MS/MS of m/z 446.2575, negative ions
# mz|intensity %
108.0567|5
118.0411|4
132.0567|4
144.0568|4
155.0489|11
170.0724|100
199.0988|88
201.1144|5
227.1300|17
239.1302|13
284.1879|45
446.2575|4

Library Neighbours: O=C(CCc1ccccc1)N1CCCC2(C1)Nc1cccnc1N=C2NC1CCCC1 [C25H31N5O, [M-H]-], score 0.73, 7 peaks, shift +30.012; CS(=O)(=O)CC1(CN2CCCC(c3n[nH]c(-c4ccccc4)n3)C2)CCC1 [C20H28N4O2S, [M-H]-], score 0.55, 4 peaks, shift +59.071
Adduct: [M-H]-
Candidate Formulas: C17H40Cl2FN7O (-1.7 ppm), C26H33N5O2 (+3.0 ppm), C21H39FN3O4P (-3.2 ppm), C14H39FN9O2PS (-4.8 ppm); 38 CHNOPSFCl formulas within 5 ppm
Formula: C26H33N5O2
Name: 1-[3'-(CYCLOPENTYLAMINO)-1'H-SPIRO[PIPERIDINE-4,2'-PYRIDO[2,3-B]PYRAZIN]-1-YL]-2-(4-ETHOXYPHENYL)ETHAN-1-ONE
Smiles: CCOc1ccc(CC(=O)N2CCC3(CC2)Nc2cccnc2N=C3NC2CCCC2)cc1
Instrument: Orbitrap ID-X, MSn scans merged into one pseudo-MS2
Collision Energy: merged NCE 20/30/40/60
